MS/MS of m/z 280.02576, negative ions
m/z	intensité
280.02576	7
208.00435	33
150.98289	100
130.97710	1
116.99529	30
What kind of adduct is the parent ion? [M-H]-. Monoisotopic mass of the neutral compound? 281.0333. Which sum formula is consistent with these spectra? C10H10F3NO3S. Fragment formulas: 150.98289 C5H2F3S-. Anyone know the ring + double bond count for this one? 5. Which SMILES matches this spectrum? CN(CCC(=O)O)C(=O)c1ccsc1C(F)(F)F. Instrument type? Orbitrap ID-X. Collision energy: merged NCE 20/30/60.
